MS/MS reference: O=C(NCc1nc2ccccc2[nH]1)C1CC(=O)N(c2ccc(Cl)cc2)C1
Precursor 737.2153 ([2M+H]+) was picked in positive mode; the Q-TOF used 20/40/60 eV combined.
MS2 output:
{"peaks": [[131.057, 6], [131.062, 17], [230.094, 20], [231.091, 2], [242.092, 3], [369.111, 100]]}
